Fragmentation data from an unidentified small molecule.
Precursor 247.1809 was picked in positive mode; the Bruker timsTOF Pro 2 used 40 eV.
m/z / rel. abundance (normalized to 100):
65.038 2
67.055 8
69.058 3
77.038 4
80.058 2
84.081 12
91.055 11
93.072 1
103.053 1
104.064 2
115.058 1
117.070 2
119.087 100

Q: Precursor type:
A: [M+H]+
Q: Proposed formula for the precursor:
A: C15H23N2O+
Q: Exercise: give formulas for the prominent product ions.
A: 119.087 C9H11+; 91.055 C7H7+; 84.081 C5H10N+; 77.038 C6H5+; 67.055 C5H7+
Q: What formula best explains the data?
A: C15H22N2O
Q: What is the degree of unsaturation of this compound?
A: 6
Q: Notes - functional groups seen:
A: amide, primary amine, benzene ring
Q: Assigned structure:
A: Cc1ccc(C)c(CC(=O)NCC(N)C2CC2)c1
Q: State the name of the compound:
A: N-(2-amino-2-cyclopropylethyl)-2-(2,5-dimethylphenyl)acetamide
